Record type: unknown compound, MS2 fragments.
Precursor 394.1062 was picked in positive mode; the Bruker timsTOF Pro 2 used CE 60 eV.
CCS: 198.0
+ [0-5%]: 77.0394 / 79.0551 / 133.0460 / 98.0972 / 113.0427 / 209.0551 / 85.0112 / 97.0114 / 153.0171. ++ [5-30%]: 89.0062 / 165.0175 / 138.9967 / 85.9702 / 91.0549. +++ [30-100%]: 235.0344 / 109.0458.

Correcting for [M+H]+, the parent compound comes out at 394.1062 - 1.0073 = 393.0989 Da.
156 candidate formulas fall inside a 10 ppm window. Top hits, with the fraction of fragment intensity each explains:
C11H17F5N5O3P 0.0 ppm, 100%
C15H21F2N3O3S2 -0.8 ppm, 100%
C18H20FN3O2S2 +2.1 ppm, 100%
C18H20FN3O2S2 and C11H17F5N5O3P tie on the fragments. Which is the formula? C18H20FN3O2S2 (+2.1 ppm, RDBE 10).
Interpretation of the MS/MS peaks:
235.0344 C11H8FN2OS+, loss of C7H13NOS
209.0551 C10H10FN2S+, loss of C8H11NO2S
109.0458 C7H6F+, loss of C11H15N3O2S2; fluorobenzyl
89.0062 C3H5OS+, loss of C15H16FN3OS
Substructures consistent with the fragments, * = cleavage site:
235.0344 *C(=O)Nc1ncc(Cc2ccc(F)cc2)s1
209.0551 *Nc1ncc(Cc2ccc(F)cc2)s1
109.0458 *Cc1ccc(F)cc1
So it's O=C(Nc1ncc(Cc2ccc(F)cc2)s1)N1CCC2CCC(C1)S2=O, which fits C18H20FN3O2S2.
